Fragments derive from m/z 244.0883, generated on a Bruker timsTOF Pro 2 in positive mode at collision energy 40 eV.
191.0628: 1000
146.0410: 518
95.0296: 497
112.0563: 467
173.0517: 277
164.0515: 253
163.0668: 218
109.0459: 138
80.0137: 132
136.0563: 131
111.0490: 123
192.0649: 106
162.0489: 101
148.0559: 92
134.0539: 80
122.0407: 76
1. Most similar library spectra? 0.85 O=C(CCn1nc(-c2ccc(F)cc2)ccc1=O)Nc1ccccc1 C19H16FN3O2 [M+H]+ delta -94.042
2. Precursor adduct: [M+H]+
3. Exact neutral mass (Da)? 243.0808
4. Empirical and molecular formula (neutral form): C13H10FN3O
5. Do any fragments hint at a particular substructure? 109.0459 = fluorobenzyl
6. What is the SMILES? N#CCCn1nc(-c2ccc(F)cc2)ccc1=O
